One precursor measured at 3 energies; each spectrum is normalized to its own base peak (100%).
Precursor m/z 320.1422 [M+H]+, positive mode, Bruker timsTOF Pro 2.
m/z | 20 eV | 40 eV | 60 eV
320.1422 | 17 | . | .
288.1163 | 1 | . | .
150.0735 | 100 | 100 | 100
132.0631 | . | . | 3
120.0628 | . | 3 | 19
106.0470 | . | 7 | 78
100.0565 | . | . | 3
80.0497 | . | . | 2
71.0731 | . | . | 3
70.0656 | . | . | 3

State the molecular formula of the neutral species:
C13H19F2N3O4
What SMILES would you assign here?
COC1(c2nnc(CN3CCOCC(F)(F)C3)o2)CCOC1
